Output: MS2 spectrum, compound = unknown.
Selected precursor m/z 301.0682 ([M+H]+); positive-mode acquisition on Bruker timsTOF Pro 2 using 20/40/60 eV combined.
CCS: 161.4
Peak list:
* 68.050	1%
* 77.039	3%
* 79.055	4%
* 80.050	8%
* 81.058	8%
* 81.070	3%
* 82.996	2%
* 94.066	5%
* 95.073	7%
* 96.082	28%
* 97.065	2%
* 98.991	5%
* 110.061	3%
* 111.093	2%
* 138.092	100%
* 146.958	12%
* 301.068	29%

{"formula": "C12H16N2O3S2", "groups": "sulfonamide, thiophene", "smiles": "Cc1noc(C)c1CC(C)NS(=O)(=O)c1cccs1"}
